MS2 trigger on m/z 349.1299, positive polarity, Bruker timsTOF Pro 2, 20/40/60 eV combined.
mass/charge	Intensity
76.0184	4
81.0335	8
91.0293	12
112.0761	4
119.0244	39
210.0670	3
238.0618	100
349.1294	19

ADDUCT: [M+H]+
CANDIDATE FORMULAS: C19H16N4O3 (+1.1 ppm), C13H22Cl2N6O (-1.7 ppm), C12H13FN10O2 (+5.5 ppm); 89 CHNOPSFCl formulas within 10 ppm
FORMULA: C19H16N4O3
FRAGMENTS: 238.0618 C13H8N3O2+; 119.0244 C6H3N2O+; 112.0761 C6H10NO+; 91.0293 C5H3N2+; 81.0335 C5H5O+
SMILES: CN(Cc1ccco1)C(=O)Nc1ccc(Oc2cccc(C#N)c2)nc1
